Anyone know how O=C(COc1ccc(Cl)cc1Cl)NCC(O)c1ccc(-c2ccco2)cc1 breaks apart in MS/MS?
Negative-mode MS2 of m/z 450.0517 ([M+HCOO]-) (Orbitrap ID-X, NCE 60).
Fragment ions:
abundant (>30%): 160.9561 75.0082
less abundant (5-30%): 159.9720 44.9977
low abundance (<5%): 124.9794
